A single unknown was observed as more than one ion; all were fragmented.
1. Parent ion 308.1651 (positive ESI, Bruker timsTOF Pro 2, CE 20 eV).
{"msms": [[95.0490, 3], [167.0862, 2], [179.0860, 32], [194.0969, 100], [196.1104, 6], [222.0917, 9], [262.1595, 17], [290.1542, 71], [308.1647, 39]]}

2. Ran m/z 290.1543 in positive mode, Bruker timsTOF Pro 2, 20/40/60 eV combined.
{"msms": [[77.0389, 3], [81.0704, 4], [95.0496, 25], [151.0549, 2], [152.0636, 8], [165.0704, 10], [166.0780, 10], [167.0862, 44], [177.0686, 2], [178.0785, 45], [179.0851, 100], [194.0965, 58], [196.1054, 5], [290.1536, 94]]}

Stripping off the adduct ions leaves 307.1578 from 308.1651 as [M+H]+; 307.1576 from 290.1543 as [M+H-H2O]+.
formula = C20H21NO2
fragments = from the [M+H]+ precursor, 290.1542 C20H20NO+; 262.1595 C19H20N+; 222.0917 C15H12NO+; 194.0969 C14H12N+; 179.0860 C14H11+
smiles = O=C(N1Cc2ccccc2-c2ccccc2C1)C1(O)CCCC1
